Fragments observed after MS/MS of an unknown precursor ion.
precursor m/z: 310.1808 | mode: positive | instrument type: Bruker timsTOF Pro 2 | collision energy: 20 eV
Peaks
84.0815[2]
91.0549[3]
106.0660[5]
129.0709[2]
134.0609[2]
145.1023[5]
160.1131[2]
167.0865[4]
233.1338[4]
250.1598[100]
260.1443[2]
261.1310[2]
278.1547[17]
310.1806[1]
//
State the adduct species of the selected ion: [M+H]+
Based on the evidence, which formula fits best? C20H23NO2
Structure, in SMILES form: C1(CNC(=O)C(OC)c2ccccc2)(c2ccccc2)CCC1
